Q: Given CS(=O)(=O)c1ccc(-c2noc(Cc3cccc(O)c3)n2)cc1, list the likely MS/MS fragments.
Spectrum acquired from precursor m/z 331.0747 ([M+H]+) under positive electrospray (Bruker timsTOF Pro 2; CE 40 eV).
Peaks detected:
m/z	norm. int.	assignment
77.0387	0.11	C6H5+
79.0542	0.05	C6H7+
107.0493	1.00	C7H7O+
160.0751	0.16
162.0668	0.06
169.0057	0.26
171.0029	0.10
187.0621	0.08
CCS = 183.6
